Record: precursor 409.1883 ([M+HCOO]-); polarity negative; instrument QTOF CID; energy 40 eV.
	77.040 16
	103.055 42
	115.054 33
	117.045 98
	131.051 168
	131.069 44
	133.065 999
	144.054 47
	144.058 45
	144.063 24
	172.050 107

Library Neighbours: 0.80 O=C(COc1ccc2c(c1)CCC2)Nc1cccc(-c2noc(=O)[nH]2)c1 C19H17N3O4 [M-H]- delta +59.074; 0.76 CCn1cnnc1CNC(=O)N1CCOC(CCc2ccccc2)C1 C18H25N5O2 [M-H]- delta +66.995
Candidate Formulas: C21H24N4O2 (+0.5 ppm), C9H27F2N8O3P (-3.0 ppm), C20H28O6 (+4.1 ppm); 48 CHNOPSFCl formulas within 10 ppm
Formula: C21H24N4O2
Precursor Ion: C22H25N4O4-
Smiles: C(NC(=O)N1CCOC(CCc2ccccc2)C1)c1ccn2ccnc2c1
